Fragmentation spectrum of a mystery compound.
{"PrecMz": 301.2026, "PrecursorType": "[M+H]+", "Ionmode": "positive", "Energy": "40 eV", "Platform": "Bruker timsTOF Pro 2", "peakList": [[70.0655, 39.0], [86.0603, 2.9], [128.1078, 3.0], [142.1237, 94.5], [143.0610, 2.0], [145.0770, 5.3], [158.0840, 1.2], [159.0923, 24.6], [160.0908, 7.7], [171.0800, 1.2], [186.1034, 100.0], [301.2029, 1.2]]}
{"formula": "C17H24N4O", "groups": "tertiary amine, aniline nitrogen, benzene ring, morpholine, pyrimidine", "smiles": "CC1(C)COCCN1CCNc1ncnc2c(C)cccc12"}
